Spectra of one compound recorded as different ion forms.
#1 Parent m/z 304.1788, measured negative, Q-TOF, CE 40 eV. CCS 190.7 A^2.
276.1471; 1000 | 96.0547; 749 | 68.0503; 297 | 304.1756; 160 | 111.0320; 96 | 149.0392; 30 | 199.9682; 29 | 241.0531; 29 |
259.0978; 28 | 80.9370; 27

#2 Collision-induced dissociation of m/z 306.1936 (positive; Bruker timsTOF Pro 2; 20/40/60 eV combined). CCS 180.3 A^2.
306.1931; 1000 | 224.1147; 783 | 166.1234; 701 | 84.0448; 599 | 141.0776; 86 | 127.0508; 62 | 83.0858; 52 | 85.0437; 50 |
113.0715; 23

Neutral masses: 305.1861 from 304.1788 as [M-H]-; 305.1863 from 306.1936 as [M+H]+.
What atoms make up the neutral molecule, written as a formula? C15H23N5O2. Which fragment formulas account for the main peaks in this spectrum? from the [M-H]- precursor, 276.1471 C13H18N5O2-; 111.0320 C3H3N4O-; 68.0503 C4H6N-. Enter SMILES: N(C(=O)c1cnnn1CC)C1CC(=O)N(C2CCCCC2)C1.
